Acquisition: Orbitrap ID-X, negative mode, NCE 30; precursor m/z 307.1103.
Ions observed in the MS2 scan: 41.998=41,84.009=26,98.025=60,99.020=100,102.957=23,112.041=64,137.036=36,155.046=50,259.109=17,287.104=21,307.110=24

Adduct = [M-H]-
Neutral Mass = 308.1172
Precursor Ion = C15H16FN2O4-
Formula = C15H17FN2O4
Smiles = COC(CNC(=O)CN1C(=O)CCC1=O)c1cccc(F)c1
